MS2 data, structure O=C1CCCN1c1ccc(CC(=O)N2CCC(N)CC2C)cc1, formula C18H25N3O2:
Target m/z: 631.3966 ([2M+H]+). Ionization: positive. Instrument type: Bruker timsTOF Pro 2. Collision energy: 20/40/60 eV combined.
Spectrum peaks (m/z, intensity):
98.097:12 115.124:3 174.092:5 299.177:6 316.203:100
